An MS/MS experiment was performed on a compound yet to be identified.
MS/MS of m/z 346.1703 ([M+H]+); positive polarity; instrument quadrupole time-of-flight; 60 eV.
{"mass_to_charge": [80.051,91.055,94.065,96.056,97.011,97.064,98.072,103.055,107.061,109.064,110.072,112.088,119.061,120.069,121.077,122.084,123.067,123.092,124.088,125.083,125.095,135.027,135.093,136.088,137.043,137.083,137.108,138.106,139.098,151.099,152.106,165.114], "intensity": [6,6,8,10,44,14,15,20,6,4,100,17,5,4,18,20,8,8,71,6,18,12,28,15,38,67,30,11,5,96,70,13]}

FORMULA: C17H23N5OS
GROUPS: amide, tertiary amine, pyrrolidine, thiophene
SMILES: CCc1nnc2n1CCN(CC(=O)N1CCCC1c1cccs1)C2
